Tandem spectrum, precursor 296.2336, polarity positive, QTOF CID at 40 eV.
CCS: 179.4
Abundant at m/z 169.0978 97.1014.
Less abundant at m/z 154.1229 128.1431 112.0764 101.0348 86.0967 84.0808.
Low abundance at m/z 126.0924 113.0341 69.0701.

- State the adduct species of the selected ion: [M+H]+
- Neutral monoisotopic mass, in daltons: 295.2260
- Anyone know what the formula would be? C16H29N3O2
- Report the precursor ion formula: C16H30N3O2+
- Main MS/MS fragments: 169.0978 C8H13N2O2+; 97.1014 C7H13+; 86.0967 C5H12N+
- Candidate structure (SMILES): C1CCCCN1C(=O)CNC(=O)N(C)C1CCC(C)CC1
